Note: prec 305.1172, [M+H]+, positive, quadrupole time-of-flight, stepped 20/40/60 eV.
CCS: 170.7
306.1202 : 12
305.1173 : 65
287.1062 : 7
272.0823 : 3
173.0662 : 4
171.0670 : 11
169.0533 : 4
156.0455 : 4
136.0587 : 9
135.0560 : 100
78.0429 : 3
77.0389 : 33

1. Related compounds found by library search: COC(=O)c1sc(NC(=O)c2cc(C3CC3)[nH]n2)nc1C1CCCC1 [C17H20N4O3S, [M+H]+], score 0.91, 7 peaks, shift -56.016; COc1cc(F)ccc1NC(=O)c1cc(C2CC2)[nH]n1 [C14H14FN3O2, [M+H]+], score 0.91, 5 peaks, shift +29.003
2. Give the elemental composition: C15H17ClN4O
3. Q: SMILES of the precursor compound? CN(C)c1c(Cl)cccc1NC(=O)c1cc(C2CC2)[nH]n1
4. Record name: N-[3-chloro-2-(dimethylamino)phenyl]-5-cyclopropyl-1H-pyrazole-3-carboxamide
